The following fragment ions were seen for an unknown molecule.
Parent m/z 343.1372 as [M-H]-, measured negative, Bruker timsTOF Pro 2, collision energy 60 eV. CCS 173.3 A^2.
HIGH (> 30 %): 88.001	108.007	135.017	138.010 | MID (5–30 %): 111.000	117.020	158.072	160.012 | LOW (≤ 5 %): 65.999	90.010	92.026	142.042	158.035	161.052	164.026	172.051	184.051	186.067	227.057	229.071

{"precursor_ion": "C15H18F3N4O2-", "formula": "C15H19F3N4O2", "rdbe": "7", "groups": "amide, piperidine, pyrazole, trifluoromethyl", "smiles": "O=C(NCC1CC1)C1CCCN(C(=O)c2[nH]ncc2C(F)(F)F)C1", "name": "N-(cyclopropylmethyl)-1-[4-(trifluoromethyl)-1H-pyrazole-5-carbonyl]piperidine-3-carboxamide"}
